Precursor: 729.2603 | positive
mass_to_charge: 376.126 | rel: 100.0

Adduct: [2M+Na]+
Formula: C17H18F3N3O2
Instrument: Bruker timsTOF Pro 2
Collision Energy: 20 eV
Ccs: 256.3
